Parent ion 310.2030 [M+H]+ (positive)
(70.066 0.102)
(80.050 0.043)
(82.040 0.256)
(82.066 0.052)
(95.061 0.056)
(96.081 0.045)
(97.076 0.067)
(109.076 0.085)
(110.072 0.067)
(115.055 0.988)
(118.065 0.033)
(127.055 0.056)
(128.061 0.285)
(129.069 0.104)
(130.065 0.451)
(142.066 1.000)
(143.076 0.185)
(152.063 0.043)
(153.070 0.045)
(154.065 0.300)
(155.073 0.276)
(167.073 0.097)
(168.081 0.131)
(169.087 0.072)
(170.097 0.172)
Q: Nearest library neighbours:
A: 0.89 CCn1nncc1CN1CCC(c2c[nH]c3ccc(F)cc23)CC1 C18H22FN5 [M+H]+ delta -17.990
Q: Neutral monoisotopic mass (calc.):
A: 309.1953
Q: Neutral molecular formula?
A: C18H23N5
Q: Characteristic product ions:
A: 130.065 = indolylmethyl (quinolinium)
Q: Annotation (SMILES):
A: CCn1nncc1CN1CCC(c2c[nH]c3ccccc23)CC1
Q: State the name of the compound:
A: 3-{1-[(1-ethyl-1H-1,2,3-triazol-5-yl)methyl]piperidin-4-yl}-1H-indole
Q: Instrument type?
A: Bruker timsTOF Pro 2
Q: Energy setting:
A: 60 eV
Q: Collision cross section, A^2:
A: 181.6
